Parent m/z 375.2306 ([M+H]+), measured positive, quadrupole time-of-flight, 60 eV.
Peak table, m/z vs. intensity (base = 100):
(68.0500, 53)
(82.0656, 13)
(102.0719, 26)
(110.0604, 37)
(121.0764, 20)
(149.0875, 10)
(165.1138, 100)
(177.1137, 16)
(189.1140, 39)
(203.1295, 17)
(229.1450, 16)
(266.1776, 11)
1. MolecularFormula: C19H27FN6O
2. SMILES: Cc1noc(C)c1CN1CC(F)CC1CNc1cc(N2CCCC2)ncn1
